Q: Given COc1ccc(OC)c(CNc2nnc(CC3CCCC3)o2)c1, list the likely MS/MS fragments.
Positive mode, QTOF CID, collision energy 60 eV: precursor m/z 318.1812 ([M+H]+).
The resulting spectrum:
30-100%: 77.0399 78.0475 91.0551 121.0656
5-30%: 106.0422
0-5%: 105.0344 108.0575 123.0811 151.0759
CCS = 181.1
